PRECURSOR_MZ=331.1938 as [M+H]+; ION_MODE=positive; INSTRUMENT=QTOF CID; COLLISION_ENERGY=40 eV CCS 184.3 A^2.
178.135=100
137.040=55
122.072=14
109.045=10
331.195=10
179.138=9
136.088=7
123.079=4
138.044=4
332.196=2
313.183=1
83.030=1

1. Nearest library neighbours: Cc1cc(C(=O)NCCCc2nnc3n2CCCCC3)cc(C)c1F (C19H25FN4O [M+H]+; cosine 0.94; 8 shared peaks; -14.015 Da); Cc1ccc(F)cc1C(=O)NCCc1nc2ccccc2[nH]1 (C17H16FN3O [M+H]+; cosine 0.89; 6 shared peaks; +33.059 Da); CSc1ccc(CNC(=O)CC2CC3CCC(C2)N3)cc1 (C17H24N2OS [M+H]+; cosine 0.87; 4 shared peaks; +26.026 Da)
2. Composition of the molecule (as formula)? C18H23FN4O
3. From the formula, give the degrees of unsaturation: 9
4. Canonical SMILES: C1CCCc2nnc(CCCNC(=O)c3ccc(C)c(F)c3)n2C1
